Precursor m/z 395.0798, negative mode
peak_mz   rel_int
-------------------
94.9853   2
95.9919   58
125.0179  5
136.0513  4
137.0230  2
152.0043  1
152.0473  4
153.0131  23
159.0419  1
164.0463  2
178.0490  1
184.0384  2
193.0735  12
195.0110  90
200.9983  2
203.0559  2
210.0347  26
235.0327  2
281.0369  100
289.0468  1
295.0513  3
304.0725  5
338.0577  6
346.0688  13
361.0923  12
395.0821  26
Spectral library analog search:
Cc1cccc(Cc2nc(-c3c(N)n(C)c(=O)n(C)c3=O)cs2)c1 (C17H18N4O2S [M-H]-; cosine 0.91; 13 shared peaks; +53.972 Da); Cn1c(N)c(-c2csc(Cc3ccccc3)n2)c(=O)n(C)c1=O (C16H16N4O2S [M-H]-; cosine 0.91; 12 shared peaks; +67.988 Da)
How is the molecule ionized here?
[M-H]-
Neutral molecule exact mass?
396.0868
Candidate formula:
C17H15F3N4O2S
Precursor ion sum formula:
C17H14F3N4O2S-
Elucidated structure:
Cn1c(N)c(-c2csc(Cc3cccc(C(F)(F)F)c3)n2)c(=O)n(C)c1=O
Which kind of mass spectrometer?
Bruker timsTOF Pro 2
Which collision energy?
40 eV
Collision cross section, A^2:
192.6
